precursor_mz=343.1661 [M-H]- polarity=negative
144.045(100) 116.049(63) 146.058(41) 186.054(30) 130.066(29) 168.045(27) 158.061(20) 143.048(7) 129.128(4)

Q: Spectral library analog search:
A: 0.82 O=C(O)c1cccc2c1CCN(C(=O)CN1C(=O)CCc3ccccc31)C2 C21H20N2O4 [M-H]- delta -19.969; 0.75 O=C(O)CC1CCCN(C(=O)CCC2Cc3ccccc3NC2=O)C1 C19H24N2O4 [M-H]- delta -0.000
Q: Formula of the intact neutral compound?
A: C19H24N2O4
Q: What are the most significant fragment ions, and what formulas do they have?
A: 186.054 C11H8NO2-, 144.045 C9H6NO-, 116.049 C8H6N-
Q: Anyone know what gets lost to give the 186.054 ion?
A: C8H15NO2
Q: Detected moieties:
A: carboxylic acid; amide; lactam; benzene ring; piperidine
Q: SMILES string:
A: C1CN(C(=O)CN2C(=O)CCc3ccccc32)CCC1CCC(=O)O
Q: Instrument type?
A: Bruker timsTOF Pro 2
Q: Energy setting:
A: 60 eV
Q: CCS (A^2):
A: 189.6
